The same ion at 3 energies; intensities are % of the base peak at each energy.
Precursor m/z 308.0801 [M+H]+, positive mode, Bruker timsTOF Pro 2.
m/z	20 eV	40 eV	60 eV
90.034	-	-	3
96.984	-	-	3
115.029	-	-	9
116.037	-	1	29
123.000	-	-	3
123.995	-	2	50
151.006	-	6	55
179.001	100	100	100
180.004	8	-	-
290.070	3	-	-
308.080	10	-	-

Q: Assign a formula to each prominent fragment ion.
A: 179.001 C8H4ClN2O+, 151.006 C7H4ClN2+, 116.037 C7H4N2+
Q: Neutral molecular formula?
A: C14H14ClN3O3
Q: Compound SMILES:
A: O=C(O)C1CCCN(C(=O)c2cnn3cccc(Cl)c23)C1
